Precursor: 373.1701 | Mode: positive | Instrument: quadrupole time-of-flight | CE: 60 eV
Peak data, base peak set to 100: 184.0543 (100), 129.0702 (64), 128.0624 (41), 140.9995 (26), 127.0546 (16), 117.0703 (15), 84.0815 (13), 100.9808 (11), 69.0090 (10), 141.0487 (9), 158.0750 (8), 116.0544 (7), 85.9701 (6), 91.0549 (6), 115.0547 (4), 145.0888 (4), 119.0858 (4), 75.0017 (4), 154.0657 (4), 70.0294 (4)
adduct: [M+H]+
formula: C19H24N4O2S
fragments: 184.0543 C7H10N3OS+; 141.0487 C6H9N2S+; 129.0702 C10H9+; 128.0624 C10H8+; 127.0546 C10H7+; 117.0703 C9H9+; 84.0815 C5H10N+; 69.0090 C2HN2O+
diagnostic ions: 91.0549 = benzyl/tropylium
groups: urea, benzene ring, morpholine
smiles: c1cccc2c1CCC21CN(C(=O)Nc2nnc(CCCC)s2)CCO1
